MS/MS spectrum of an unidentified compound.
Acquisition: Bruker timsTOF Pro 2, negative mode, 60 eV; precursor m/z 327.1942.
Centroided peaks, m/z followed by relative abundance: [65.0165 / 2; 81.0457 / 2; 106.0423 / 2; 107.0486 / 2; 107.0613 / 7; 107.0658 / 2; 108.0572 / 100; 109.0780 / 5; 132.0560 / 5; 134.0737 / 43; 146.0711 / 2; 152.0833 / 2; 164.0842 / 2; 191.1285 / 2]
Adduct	[M-H]-
Formula	C17H24N6O
Smiles	CCCc1cc(C(=O)N2CCC(Nc3ccc(C)nn3)CC2)[nH]n1
